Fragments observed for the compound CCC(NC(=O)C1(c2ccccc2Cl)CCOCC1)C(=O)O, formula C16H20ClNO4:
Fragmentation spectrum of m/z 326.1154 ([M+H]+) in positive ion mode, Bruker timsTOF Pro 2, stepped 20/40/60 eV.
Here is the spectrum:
dominant (over 30%): [125.0158 [C7H6Cl+] 195.0576 [C11H12ClO+]]
intermediate (5 to 30%): [103.0546 [C8H7+] 115.0548 [C9H7+] 116.0623 [C9H8+] 129.0702 [C10H9+] 130.0781 [C10H10+] 139.0314 [C8H8Cl+] 141.0704 [C11H9+] 142.0781 [C11H10+] 151.0314 [C9H8Cl+] 165.0471 [C10H10Cl+] 177.0472 [C11H10Cl+] 326.1156 [C16H21ClNO4+]]
minor (up to 5%): [128.0622 [C10H8+] 138.9953]
